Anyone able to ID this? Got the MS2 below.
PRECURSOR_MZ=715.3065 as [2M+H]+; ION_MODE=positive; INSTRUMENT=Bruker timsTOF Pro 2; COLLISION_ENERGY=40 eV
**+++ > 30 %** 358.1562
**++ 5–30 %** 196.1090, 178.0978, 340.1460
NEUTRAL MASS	357.1489
FORMULA	C19H20FN3O3
SMILES	O=C(O)c1cn[nH]c1C1CCCCN1C(=O)CC=Cc1cccc(F)c1
